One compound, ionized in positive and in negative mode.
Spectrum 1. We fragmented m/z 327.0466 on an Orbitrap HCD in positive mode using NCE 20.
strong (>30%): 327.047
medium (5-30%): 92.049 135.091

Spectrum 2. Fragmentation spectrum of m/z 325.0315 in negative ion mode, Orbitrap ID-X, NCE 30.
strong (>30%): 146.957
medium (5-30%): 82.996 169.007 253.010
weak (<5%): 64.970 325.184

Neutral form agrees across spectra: 326.0393 from 327.0466 as [M+H]+; 326.0388 from 325.0315 as [M-H]-.
Q: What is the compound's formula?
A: C13H14N2O4S2
Q: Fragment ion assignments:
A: from the [M-H]- precursor, 253.010 C10H9N2O2S2-; 169.007 C6H5N2O2S-; 146.957 C4H3O2S2-; 82.996 C4H3S-
Q: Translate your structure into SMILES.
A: CC(C(=O)O)N(Cc1cccnc1)S(=O)(=O)c1ccsc1
